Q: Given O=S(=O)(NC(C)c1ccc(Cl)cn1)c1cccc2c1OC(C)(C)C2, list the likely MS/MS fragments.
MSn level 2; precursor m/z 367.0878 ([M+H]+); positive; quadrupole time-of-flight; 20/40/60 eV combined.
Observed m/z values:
91.0552(0.04) [C7H7+] | 104.0518(0.05) | 111.9956(0.07) [C5H3ClN+] | 119.0864(0.04) [C9H11+] | 140.0267(1.00) [C7H7ClN+] | 147.0809(0.03) [C10H11O+] | 211.0432(0.13) [C10H11O3S+] | 367.0880(0.20) [C17H20ClN2O3S+]
